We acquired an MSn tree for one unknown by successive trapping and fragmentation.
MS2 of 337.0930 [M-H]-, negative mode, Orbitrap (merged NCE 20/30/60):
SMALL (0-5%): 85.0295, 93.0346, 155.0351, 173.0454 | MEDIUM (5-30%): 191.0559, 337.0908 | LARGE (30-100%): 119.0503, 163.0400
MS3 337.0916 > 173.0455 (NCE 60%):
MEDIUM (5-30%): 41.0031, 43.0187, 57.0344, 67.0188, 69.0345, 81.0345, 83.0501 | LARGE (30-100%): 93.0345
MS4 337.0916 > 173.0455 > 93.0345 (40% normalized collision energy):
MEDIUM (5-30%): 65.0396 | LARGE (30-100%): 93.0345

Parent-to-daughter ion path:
C16H17O8- -(C9H8O3)-> C7H9O5- -(CH4O4)-> C6H5O-
FORMULA	C16H18O8
SMILES	O=C(C=Cc1ccc(O)cc1)OC1CC(O)(C(=O)O)CC(O)C1O
NAME	3-p-coumaroylquinic acid
